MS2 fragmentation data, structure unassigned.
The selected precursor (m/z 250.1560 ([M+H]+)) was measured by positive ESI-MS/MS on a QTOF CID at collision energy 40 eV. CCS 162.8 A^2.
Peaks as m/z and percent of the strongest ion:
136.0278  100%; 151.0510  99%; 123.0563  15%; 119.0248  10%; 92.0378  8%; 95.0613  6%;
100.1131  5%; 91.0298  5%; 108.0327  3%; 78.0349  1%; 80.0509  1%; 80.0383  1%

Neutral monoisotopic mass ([M+H]+): 250.1560 - 1.0073 = 249.1487 Da
Formula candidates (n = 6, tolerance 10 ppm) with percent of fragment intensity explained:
C10H20FN3O3 -0.6 ppm, 3%
C13H19N3O2 +4.0 ppm, 100%
C8H20ClN7 +7.4 ppm, 91%
Fragment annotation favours C13H19N3O2, with a +4.0 ppm error and RDBE of 6.
Sub-formulas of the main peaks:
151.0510 C7H7N2O2+, loss of C6H13N
136.0278 C6H4N2O2+, loss of C7H16N
123.0563 C6H7N2O+, loss of C7H13NO
119.0248 C6H3N2O+, loss of C7H17NO
100.1131 C6H14N+, loss of C7H6N2O2
95.0613 C5H7N2+, loss of C8H13NO2
92.0378 C5H4N2+, loss of C8H16NO2
91.0298 C5H3N2+, loss of C8H17NO2
This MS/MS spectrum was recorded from COc1ncccc1NC(=O)N1CCC(C)CC1, which has the formula C13H19N3O2.
